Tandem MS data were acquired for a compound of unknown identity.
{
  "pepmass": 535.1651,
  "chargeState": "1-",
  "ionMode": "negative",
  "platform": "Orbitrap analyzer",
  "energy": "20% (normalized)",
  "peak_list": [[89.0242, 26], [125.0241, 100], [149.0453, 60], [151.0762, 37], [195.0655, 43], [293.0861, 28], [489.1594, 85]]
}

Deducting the [M+HCOO]- adduct from the precursor gives 535.1651 - 44.9982 = 490.1669 Da.
We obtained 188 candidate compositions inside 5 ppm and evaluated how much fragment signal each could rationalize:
C20H33F3O6S2 -0.3 ppm, 100%
C14H27FN6O12 -0.4 ppm, 100%
C18H22N10O7 -0.8 ppm, 100%
C21H30O13 -3.6 ppm, 100%
Parsimony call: C21H30O13 (-3.6 ppm, RDBE 7) beats C18H22N10O7, which covers the fragments equally but needs more heteroatom kinds.
Sub-formulas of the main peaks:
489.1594 C21H29O13-, loss of formic acid from the adduct (CH2O2)
195.0655 C10H11O4-, loss of C12H20O11
151.0762 C9H11O2-, loss of C13H20O13
149.0453 C5H9O5-, loss of C17H22O10
125.0241 C6H5O3-, loss of C16H26O12
Each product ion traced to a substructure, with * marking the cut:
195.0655 *OC1OC=C2C(=O)OCCC2C1C=C
151.0762 *C=C1C(=O)OCCC1C(*)C=C
149.0453 *OC1OCC(O)(CO)C1O
125.0241 *OC=C1C(=O)OCCC1*
Superclass/class: Carbohydrates and carbohydrate conjugates
Most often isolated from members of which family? Caprifoliaceae
Identification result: 6'-O-beta-D-Apiofuranosylsweroside (C21H30O13) with SMILES C=CC1C(OC2OC(COC3OCC(O)(CO)C3O)C(O)C(O)C2O)OC=C2C(=O)OCCC21.
